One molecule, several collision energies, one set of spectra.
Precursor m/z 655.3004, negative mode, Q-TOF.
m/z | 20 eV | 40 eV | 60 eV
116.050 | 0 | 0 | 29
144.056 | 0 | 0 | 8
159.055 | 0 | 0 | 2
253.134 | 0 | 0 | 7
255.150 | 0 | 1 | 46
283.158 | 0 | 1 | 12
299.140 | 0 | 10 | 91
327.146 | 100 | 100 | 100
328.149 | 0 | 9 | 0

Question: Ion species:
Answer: [2M-H]-
Question: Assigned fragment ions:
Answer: 327.146 C17H19N4O3-; 283.158 C16H19N4O-; 116.050 C8H6N-
Question: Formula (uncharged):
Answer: C17H20N4O3
Question: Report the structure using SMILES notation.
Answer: c1cc(-n2ccnn2)ccc1C(=O)N1CCCC(CCC(=O)O)C1
